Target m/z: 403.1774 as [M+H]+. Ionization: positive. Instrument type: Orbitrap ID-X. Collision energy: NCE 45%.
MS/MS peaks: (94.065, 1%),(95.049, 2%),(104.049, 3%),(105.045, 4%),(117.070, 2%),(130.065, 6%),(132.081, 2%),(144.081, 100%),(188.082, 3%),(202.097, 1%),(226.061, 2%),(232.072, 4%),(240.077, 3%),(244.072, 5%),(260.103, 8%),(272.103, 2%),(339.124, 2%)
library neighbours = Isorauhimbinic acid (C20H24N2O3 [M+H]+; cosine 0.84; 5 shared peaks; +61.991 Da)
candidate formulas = C17H28Cl2N6O (-0.1 ppm), C20H31FO3S2 (+0.6 ppm), C22H30Cl2F2 (+2.1 ppm), C23H22N4O3 (+2.3 ppm), C15H23F5N4O3 (+2.7 ppm); 62 CHNOPSFCl formulas within 5 ppm
formula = C23H22N4O3
fragments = 260.103 C13H14N3O3+, 244.072 C12H10N3O3+, 232.072 C11H10N3O3+, 144.081 C10H10N+, 130.065 C9H8N+
smiles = CCOC(=O)c1nn(-c2ccccc2)c(=O)cc1NCCc1c[nH]c2ccccc12
